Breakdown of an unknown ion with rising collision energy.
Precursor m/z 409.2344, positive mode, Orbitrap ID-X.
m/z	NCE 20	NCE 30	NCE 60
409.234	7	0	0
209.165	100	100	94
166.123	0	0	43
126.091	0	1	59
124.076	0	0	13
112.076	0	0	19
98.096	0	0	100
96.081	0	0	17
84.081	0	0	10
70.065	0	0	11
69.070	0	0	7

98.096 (C6H12N+) becomes the base peak at high energy, while 209.165 (C12H21N2O+) holds that role at low energy.
Which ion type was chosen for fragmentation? [M+H]+
Major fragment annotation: 209.165 C12H21N2O+, 166.123 C10H16NO+, 126.091 C7H12NO+, 124.076 C7H10NO+, 112.076 C6H10NO+, 98.096 C6H12N+, 96.081 C6H10N+, 70.065 C4H8N+
Deduce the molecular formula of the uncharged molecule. C22H28N6O2
Annotated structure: c1cccc2c(=O)n(C)c3nnc(CN4CCC(C(=O)N5CCCCC5)CC4)n3c12
